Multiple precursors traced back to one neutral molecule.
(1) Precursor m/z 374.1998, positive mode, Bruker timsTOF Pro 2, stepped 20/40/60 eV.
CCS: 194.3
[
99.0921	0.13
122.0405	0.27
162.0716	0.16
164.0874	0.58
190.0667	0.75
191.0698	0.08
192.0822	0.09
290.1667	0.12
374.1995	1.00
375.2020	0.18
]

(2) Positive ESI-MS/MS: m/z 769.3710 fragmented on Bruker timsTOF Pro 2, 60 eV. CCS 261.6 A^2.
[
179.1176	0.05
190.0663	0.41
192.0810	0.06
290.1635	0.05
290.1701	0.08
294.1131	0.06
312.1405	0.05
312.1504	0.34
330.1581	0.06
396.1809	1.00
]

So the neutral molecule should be 373.1925 from 374.1998 as [M+H]+; 373.1909 from 769.3710 as [2M+Na]+.
Q: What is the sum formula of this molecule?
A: C19H24FN5O2
Q: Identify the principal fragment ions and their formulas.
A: from the [2M+Na]+ precursor, 396.1809 C19H24FN5NaO2+; 294.1131 C14H14FN5Na+; 190.0663 C11H9FNO+; 179.1176 C10H15N2O+
Q: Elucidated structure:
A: c1ccc(N2CCC(C(=O)N3CCN(Cc4nc(C)no4)CC3)C2)c(F)c1
